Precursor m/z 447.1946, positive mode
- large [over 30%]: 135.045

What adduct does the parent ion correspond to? [M+H]+
Candidate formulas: C23H30N2O5S (-0.5 ppm), C21H24F2N6O3 (-1.1 ppm), C23H36ClFOS2 (-1.5 ppm); 97 CHNOPSFCl formulas within 5 ppm
Neutral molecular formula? C23H30N2O5S
Are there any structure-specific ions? 135.045 = methylenedioxybenzyl or methoxybenzoyl
Substructure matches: tertiary amine; sulfonamide; benzene ring; piperazine
Q: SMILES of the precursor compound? CCCCOc1ccc(S(=O)(=O)N2CCN(Cc3ccc4c(c3)OCO4)CC2)cc1C
MS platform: Orbitrap ID-X
Which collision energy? NCE 30
